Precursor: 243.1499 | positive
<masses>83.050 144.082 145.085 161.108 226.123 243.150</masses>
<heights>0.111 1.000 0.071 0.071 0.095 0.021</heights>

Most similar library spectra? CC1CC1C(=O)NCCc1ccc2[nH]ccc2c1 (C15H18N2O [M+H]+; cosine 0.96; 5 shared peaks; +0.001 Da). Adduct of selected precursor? [M+H]+. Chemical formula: C15H18N2O. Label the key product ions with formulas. 226.123 C15H16NO+; 161.108 C10H13N2+; 144.082 C10H10N+; 83.050 C5H7O+. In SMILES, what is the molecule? CC1CC1C(=O)NCCc1c[nH]c2ccccc12. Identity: N-[2-(1H-indol-3-yl)ethyl]-2-methylcyclopropane-1-carboxamide. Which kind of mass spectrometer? Bruker timsTOF Pro 2. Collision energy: 20 eV. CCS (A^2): 154.5.
